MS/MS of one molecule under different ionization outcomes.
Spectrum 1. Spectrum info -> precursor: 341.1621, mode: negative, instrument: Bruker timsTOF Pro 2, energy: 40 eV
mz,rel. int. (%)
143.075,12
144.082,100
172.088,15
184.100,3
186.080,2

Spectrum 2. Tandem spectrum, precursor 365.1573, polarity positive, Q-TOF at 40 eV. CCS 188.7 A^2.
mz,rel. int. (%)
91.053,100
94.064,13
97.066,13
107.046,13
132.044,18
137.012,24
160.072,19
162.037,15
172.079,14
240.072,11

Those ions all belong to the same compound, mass 342.1694 from 341.1621 as [M-H]-; 342.1681 from 365.1573 as [M+Na]+.
{"formula": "C18H22N4O3", "fragments": "from the [M+Na]+ precursor, 240.072 C11H11N3NaO2+, 132.044 C8H6NO+, 94.064 C6H8N+, 91.053 C7H7+", "smiles": "Cc1ccc(-n2nnc(C(=O)N(CC(C)C(=O)O)C3CC3)c2C)cc1"}
